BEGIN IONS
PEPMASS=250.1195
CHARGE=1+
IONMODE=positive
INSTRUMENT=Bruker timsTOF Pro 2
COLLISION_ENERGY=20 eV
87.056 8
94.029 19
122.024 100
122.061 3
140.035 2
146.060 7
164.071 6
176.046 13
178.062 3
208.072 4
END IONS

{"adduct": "[M+H]+", "formula": "C12H15N3O3", "smiles": "COCc1noc(-c2ncccc2OC(C)C)n1"}
